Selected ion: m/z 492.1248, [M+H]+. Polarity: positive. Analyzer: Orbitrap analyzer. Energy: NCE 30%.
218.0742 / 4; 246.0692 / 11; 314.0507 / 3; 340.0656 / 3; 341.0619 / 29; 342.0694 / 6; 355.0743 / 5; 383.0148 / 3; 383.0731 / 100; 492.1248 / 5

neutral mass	491.1183
formula	C25H22ClN5O2S
class	Thienodiazepines
smiles	Cc1sc2c(c1C)C(c1ccc(Cl)cc1)=NC(CC(=O)Nc1ccc(O)cc1)c1nnc(C)n1-2
name	birabresib
